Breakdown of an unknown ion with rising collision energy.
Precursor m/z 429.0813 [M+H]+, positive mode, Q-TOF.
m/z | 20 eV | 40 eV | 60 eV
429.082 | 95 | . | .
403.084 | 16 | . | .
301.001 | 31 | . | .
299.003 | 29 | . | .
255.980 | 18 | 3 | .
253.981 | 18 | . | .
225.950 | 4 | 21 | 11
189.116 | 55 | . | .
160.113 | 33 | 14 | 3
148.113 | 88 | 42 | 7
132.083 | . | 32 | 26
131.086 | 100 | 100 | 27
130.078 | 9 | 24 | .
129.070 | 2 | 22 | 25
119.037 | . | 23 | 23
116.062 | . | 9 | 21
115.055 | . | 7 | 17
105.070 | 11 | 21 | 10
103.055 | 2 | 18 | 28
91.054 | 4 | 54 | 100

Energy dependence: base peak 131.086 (C10H11+) at low CE -> 91.054 (C7H7+) at high CE.
FRAGMENTS	299.003 C11H12BrN2O3+, 253.981 C10H9BrNO2+, 225.950 C8H5BrNO2+, 189.116 C12H15NO+, 160.113 C11H14N+, 148.113 C10H14N+, 131.086 C10H11+, 130.078 C10H10+
FORMULA	C21H21BrN2O3
SMILES	CCOc1cc(C#N)cc(Br)c1OCC(=O)NCC1(c2ccccc2)CC1
